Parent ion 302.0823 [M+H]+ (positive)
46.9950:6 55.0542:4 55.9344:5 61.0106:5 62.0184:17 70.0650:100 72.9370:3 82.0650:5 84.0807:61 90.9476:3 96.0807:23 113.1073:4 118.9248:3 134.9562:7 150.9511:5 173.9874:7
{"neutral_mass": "301.0749", "formula": "C13H17Cl2N3O", "precursor_ion": "C13H18Cl2N3O+", "fragments": "96.0807 C6H10N+, 84.0807 C5H10N+, 70.0650 C4H8N+", "diagnostic_ions": "70.0650 = pyrrolinium (proline/pyrrolidine immonium)", "smiles": "NCC1CCN(CC(=O)Nc2cc(Cl)ccc2Cl)C1", "instrument": "Orbitrap ID-X", "collision_energy": "60% (normalized)"}
